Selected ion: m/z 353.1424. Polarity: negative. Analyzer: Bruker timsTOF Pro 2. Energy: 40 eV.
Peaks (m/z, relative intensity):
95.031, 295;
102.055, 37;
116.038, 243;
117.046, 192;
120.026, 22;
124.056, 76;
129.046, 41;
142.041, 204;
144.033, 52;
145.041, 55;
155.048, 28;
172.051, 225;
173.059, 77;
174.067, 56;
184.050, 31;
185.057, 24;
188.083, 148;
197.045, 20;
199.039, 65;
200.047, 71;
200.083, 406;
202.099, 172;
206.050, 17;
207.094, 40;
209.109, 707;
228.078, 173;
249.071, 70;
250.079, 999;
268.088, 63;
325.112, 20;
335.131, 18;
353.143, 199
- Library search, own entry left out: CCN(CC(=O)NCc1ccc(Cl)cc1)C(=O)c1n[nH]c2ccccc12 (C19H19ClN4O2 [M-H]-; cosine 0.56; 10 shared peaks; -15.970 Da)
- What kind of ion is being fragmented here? [M-H]-
- Neutral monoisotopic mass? 354.1492
- Formulas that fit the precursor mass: C19H19FN4O2 (+1.3 ppm), C19H22N4OS (-5.0 ppm), C16H25F3O3S (+5.7 ppm); 66 CHNOPSFCl formulas within 10 ppm
- Molecular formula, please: C19H19FN4O2
- For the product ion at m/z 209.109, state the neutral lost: C8H4N2O
- Best-matching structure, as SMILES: CCN(CC(=O)NCc1ccc(F)cc1)C(=O)c1ccc2[nH]cnc2c1
- Name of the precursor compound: 2-[1-(1H-1,3-benzodiazol-5-yl)-N-ethylformamido]-N-[(4-fluorophenyl)methyl]acetamide
